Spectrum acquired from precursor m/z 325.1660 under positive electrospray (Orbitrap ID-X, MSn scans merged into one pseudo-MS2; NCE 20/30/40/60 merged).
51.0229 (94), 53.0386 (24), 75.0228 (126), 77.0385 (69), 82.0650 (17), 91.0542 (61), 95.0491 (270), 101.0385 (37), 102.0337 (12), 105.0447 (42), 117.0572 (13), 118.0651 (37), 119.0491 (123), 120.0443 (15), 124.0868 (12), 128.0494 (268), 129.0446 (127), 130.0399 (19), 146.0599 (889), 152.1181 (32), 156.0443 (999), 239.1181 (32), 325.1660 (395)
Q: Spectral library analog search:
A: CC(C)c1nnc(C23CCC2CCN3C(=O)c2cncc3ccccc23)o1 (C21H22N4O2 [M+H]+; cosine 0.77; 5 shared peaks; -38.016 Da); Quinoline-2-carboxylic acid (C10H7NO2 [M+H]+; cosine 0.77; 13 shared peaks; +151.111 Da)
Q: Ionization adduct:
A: [M+H]+
Q: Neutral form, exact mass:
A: 324.1586
Q: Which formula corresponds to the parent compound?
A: C18H20N4O2
Q: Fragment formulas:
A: 156.0443 C10H6NO+; 128.0494 C9H6N+; 95.0491 C6H7O+
Q: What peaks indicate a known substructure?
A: 77.0385 = phenyl
Q: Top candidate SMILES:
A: O=C(c1cncc2ccccc12)N1CCC(N2CCNC2=O)CC1
